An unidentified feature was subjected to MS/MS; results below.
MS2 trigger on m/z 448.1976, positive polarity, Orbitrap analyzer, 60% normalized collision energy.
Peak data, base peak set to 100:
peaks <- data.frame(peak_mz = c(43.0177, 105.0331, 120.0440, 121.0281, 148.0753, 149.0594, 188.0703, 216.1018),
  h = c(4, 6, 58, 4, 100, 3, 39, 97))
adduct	[M+H]+
neutral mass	447.1907
precursor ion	C24H26N5O4+
fragments	216.1018 C13H14NO2+; 148.0753 C9H10NO+; 120.0440 C7H6NO+
formula	C24H25N5O4
rdbe	15
groups	amide; methoxy; benzene ring
smiles	CCOc1ccc(-c2nc(Cn3nnc(C(=O)Nc4ccccc4OC)c3C)c(C)o2)cc1
